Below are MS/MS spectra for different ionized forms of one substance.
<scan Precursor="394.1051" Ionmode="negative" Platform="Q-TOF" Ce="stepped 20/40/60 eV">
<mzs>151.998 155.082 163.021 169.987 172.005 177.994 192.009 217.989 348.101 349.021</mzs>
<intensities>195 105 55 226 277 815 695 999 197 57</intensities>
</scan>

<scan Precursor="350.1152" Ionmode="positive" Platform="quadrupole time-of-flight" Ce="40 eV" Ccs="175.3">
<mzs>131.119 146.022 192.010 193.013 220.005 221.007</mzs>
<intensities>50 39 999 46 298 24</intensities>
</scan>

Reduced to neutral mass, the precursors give 349.1069 from 394.1051 as [M+HCOO]-; 349.1079 from 350.1152 as [M+H]+.
Question: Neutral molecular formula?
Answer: C14H18F3N3O2S
Question: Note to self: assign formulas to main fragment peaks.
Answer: from the [M+HCOO]- precursor, 348.101 C14H17F3N3O2S-; 217.989 C8H3F3NOS-; 177.994 C6H3F3NS-; 169.987 C7H2F2NS-; 151.998 C7H3FNS-
Question: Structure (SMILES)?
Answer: c1(C(F)(F)F)ccc(SCC(=O)N(CC)CC(=O)NCC)nc1
